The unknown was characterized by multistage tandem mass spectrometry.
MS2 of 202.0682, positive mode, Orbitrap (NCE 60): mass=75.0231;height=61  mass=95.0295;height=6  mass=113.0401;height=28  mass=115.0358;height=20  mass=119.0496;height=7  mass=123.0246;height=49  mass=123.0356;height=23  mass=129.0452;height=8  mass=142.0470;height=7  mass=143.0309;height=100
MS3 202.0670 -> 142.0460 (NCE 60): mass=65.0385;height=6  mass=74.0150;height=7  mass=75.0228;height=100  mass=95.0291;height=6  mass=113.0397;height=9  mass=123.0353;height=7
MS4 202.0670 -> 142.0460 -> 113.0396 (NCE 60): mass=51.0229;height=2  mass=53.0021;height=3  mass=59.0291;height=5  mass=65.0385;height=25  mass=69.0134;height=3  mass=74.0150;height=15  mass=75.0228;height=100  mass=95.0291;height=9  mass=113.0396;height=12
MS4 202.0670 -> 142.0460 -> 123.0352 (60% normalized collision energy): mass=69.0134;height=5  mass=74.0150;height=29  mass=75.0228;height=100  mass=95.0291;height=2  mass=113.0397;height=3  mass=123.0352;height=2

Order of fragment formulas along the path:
C9H10F2NO2+ -(C2H4O2)-> C7H6F2N+
How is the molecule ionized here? [M+H]+. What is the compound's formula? C9H9F2NO2. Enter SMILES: O=C(O)CC(N)c1c(F)cccc1F.
